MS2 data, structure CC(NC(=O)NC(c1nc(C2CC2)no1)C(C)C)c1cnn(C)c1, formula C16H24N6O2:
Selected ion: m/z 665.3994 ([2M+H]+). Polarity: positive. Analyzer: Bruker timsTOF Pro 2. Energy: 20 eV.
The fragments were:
# Intense
109.076; 225.135; 333.203
# Moderate
182.130
Ion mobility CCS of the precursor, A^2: 248.8
